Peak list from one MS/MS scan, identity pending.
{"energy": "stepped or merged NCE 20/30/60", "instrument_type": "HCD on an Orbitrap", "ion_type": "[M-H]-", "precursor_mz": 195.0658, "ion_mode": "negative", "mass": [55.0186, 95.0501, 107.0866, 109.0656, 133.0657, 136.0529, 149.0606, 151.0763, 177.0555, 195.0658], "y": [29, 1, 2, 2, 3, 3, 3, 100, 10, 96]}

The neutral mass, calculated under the [M-H]- assumption, is 195.0658 + 1.0073 = 196.0731 Da.
Within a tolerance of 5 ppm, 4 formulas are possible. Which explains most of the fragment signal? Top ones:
C8H14F2OS -1.4 ppm, 29%
C5H13ClN4O2 +1.9 ppm, 19%
C10H12O4 -2.5 ppm, 100%
C11H13FS +4.5 ppm, 2%
Peak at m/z 151.0763: consistent with C9H11O2- from C10H12O4, impossible for C8H14F2OS.
With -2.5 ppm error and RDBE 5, C10H12O4 fits the fragments better than the alternatives.
How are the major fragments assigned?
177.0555 C10H9O3-, loss of water (H2O)
151.0763 C9H11O2-, loss of carbon dioxide (CO2)
136.0529 C8H8O2-, loss of C2H3O2
133.0657 C9H9O-, loss of CH2O3
The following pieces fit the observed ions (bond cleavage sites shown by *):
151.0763 *c1c(C)c(C)c(O)c(C)c1O
Identify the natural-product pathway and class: Shikimates and Phenylpropanoids; Phenolic acids (C6-C1); Simple phenolic acids
We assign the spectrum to 2,4-dihydroxy-3,5,6-trimethylbenzoic acid, formula C10H12O4, SMILES Cc1c(C)c(C(=O)O)c(O)c(C)c1O.
